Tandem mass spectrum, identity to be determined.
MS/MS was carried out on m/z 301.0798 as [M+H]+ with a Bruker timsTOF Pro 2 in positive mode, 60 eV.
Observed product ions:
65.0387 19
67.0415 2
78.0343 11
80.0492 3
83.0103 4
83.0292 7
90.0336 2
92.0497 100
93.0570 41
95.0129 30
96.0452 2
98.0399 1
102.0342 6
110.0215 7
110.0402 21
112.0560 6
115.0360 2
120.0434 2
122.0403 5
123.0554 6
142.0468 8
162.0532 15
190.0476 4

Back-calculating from [M+H]+, 301.0798 - 1.0073 yields a neutral mass of 300.0725 Da.
Accurate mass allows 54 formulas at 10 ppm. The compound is C13H11F3N2O3 (+1.2 ppm, 8 rings plus double bonds).
How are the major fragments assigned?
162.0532 C7H7F3N+, loss of C6H5NO3
95.0129 C5H3O2+, loss of C8H9F3N2O
93.0570 C6H7N+, loss of C7H5F3NO3
92.0497 C6H6N+, loss of C7H6F3NO3
78.0343 C5H4N+, loss of C8H8F3NO3
Pieces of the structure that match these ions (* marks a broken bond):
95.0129 *C(=O)c1ccoc1
93.0570 *Cc1cccnc1*
92.0497 *Cc1cccnc1*
78.0343 *c1cccnc1*
This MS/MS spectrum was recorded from O=C(NCc1cccnc1OCC(F)(F)F)c1ccoc1, which has the formula C13H11F3N2O3.
